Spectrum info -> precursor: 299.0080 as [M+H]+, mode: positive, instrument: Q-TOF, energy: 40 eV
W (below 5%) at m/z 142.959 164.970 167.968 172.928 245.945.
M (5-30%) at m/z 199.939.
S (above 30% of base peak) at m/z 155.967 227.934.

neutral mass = 298.0001
precursor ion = C12H12ClN2OS2+
fragments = 227.934 C8H3ClNOS2+, 199.939 C7H3ClNS2+
formula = C12H11ClN2OS2
rdbe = 8
groups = amide; thiophene; thiazole; aryl chloride
smiles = c1sc(-c2ccc(Cl)s2)nc1C(=O)N(C)C1CC1
